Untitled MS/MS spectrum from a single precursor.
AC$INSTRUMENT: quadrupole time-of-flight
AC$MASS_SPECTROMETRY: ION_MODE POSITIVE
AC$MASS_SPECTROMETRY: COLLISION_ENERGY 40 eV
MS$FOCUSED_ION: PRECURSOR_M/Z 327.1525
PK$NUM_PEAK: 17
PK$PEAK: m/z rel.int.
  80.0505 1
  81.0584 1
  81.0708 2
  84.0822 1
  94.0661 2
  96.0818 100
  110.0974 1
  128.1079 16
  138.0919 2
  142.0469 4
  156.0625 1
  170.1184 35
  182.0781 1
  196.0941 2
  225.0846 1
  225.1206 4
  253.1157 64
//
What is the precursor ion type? [M+H]+
Give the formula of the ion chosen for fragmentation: C16H21F2N2O3+
Elemental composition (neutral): C16H20F2N2O3
Connectivity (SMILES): COC(=O)CC1CCCCN1CC(=O)Nc1cc(F)ccc1F
